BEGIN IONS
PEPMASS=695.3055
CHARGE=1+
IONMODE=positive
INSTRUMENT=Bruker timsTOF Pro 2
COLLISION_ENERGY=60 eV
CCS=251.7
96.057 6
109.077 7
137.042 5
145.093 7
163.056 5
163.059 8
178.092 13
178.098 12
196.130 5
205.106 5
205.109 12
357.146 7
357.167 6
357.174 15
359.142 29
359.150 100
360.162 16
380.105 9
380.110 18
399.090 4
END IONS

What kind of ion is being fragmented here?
[2M+Na]+
Formula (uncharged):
C19H20N4O2
Fragment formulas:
205.109 C10H13N4O+; 96.057 C4H6N3+
Key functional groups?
amide, benzene ring
Canonical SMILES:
O=C(CCc1ccccc1)Nc1cccc(OCCn2cncn2)c1
